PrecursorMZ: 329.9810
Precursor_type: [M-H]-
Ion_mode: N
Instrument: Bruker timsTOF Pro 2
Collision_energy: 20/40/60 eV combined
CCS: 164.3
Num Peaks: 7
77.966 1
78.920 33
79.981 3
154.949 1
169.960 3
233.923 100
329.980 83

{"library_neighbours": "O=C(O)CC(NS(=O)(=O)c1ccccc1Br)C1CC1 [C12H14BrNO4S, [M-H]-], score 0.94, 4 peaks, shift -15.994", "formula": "C12H14BrNO3S", "fragments": "233.923 C6H5BrNO2S-; 78.920 Br-", "smiles": "C1C(CO)C=CC1NS(=O)(=O)c1ccc(Br)cc1"}
